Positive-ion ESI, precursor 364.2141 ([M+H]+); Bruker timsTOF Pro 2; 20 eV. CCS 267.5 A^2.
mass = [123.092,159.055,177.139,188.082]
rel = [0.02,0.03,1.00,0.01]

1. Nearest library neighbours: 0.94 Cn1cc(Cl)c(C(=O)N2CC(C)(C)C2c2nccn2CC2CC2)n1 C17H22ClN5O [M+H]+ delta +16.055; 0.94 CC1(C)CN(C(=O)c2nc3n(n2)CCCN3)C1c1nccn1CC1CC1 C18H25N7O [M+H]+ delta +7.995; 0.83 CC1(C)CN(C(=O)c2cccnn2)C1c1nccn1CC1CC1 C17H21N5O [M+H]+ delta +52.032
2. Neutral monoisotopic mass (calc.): 363.2059
3. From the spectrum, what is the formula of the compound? C21H25N5O
4. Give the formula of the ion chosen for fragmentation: C21H26N5O+
5. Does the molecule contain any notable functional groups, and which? amide; benzene ring; imidazole; pyrazole
6. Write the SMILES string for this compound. Cn1nc(C(=O)N2CC(C)(C)C2c2nccn2CC2CC2)c2ccccc21
